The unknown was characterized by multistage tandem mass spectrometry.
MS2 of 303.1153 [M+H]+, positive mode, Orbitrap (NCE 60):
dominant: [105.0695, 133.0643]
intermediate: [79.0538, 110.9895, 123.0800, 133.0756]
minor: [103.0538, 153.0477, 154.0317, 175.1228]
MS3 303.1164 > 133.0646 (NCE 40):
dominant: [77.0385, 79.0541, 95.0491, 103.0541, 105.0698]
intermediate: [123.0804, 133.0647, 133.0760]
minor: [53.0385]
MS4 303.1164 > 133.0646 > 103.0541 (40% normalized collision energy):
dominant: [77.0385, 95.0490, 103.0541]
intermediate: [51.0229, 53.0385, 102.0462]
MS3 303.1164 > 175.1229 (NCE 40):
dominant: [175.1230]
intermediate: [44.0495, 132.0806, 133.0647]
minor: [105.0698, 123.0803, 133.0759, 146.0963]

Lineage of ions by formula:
C16H19N2O2S+ -(C7H10N2OS)-> C9H9O+ -(CH2O)-> C8H7+
C16H19N2O2S+ -(C5H4O2S)-> C11H15N2+
Formula	C16H18N2O2S
Smiles	Cc1ccc(C(=O)NCCNC(=O)c2cccs2)cc1C
Name	N-(2-{[(3,4-dimethylphenyl)carbonyl]amino}ethyl)thiophene-2-carboxamide
